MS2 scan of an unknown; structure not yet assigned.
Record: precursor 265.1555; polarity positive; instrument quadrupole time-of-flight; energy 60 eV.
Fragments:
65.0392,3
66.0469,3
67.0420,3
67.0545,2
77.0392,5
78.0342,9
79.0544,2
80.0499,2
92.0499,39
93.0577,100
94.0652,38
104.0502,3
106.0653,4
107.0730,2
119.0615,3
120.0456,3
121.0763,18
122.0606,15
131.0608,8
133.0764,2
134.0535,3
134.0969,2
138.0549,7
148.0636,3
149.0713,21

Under [M+H]+, neutral M equals 265.1555 - 1.0073 = 264.1482 Da.
Tolerance 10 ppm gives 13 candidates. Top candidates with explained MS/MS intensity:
C7H20N8OS +0.5 ppm, 52%
C14H20N2O3 +3.1 ppm, 97%
C12H17FN6 -6.2 ppm, 83%
C8H21N6O2P +7.1 ppm, 55%
C7H17FN8O2 +9.0 ppm, 65%
Fragment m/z 138.0549 (C7H8NO2+) is derivable from C14H20N2O3 only; C12H17FN6 lacks the atoms for it.
Scoring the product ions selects C14H20N2O3 (mass error +3.1 ppm, RDBE 6).
Annotated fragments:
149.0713 C8H9N2O+, loss of C6H12O2
121.0763 C7H9N2+, loss of C7H12O3
94.0652 C6H8N+, loss of C8H13NO3
93.0577 C6H7N+, loss of C8H14NO3
92.0499 C6H6N+, loss of C8H15NO3
Explained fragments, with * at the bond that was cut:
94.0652 *c1ccc(C)nc1
93.0577 *c1ccc(C)nc1
92.0499 *c1ccc(C)nc1
Note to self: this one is Cc1ccc(C(=O)N(CC(=O)O)CC(C)(C)C)cn1, C14H20N2O3.
